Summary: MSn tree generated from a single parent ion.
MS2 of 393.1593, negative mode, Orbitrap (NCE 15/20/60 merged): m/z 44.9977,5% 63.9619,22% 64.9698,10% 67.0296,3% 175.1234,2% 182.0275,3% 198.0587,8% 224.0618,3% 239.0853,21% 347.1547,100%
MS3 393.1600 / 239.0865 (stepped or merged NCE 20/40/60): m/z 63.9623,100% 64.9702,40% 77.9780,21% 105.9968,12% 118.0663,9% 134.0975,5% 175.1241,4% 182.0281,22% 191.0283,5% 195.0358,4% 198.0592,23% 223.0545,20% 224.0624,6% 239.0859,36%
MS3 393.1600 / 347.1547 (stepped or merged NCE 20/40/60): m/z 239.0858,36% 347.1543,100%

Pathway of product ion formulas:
C18H25N4O4S-, minus C7H10N2O2 gives C11H15N2O2S-
C18H25N4O4S-, minus CH2O2 gives C17H23N4O2S-
{"adduct": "[M+HCOO]-", "formula": "C17H24N4O2S", "smiles": "Cc1ccc(S(=O)(=O)NC2CC(Cn3cccn3)C2)cc1N(C)C"}
